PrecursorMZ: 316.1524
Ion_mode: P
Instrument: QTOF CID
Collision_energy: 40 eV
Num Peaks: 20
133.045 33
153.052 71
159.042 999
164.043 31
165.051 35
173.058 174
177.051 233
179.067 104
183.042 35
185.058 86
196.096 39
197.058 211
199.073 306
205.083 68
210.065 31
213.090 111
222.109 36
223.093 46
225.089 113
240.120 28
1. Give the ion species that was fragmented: [M+H]+
2. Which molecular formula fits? C16H20F3NO2
3. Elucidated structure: CCC(=O)NCC1(c2cccc(C(F)(F)F)c2)CCOCC1
